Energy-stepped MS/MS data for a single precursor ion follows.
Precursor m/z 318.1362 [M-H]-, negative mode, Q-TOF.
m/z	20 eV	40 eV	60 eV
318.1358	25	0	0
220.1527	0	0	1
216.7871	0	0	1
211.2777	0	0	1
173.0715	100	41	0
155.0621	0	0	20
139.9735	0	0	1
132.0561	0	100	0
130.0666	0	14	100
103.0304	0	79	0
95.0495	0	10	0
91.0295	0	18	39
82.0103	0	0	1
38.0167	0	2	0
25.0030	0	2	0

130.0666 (C9H8N-) becomes the base peak at high energy, while 173.0715 (C10H9N2O-) holds that role at low energy.
Question: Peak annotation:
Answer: 173.0715 C10H9N2O-, 155.0621 C10H7N2-, 132.0561 C7H6N3-, 130.0666 C9H8N-, 103.0304 C6H3N2-
Question: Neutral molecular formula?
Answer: C18H17N5O
Question: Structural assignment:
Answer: Cc1ccc2cc(C(=O)NCCc3nnc4ccccn34)[nH]c2c1
